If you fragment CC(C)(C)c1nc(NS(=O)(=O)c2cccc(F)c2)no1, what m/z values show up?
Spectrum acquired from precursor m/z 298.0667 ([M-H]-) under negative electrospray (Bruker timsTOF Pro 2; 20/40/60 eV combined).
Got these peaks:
Strong (> 30 %):
298.067 [C12H13FN3O3S-], 198.998, 158.992 [C6H4FO2S-], 95.030 [C6H4F-]
Medium (5–30 %):
111.025, 75.024 [C6H3-]
Weak (≤ 5 %):
135.037
CCS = 166.8
